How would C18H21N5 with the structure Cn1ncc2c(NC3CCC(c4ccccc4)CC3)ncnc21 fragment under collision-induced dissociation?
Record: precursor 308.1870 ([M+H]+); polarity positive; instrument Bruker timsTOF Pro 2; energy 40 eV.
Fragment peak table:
81.0707 30 C6H9+
91.0548 428 C7H7+
117.0705 68 C9H9+
133.0519 184 C6H5N4+
150.0780 999 C6H8N5+
CCS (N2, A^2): 179.4
